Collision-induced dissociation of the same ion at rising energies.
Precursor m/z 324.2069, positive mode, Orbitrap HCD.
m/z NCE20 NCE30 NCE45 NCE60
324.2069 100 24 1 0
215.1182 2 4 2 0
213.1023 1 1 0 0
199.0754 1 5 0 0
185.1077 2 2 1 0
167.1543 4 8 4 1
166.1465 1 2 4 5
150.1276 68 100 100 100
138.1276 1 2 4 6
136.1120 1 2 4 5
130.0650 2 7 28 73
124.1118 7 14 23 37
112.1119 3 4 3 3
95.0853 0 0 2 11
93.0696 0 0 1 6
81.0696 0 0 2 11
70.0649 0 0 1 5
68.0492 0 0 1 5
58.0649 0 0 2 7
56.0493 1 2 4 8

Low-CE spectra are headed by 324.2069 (C20H26N3O+); high-CE spectra are headed by 150.1276 (C10H16N+).
1. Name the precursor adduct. [M+H]+
2. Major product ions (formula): 150.1276 C10H16N+, 130.0650 C9H8N+, 124.1118 C8H14N+, 95.0853 C7H11+, 81.0696 C6H9+
3. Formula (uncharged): C20H25N3O
4. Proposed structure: c12ccccc1[nH]cc2CC(=O)N1CC(N2CC3CCCC3C2)C1
